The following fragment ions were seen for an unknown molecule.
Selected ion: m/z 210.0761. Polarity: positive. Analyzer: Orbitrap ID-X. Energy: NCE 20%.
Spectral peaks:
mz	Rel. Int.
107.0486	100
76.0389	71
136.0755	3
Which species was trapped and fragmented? [M+H]+. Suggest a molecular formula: C10H11NO4. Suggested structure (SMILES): C(=O)(Cc1ccc(O)cc1)NCC(=O)O. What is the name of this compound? 4-Hydroxyphenylacetylglycine.
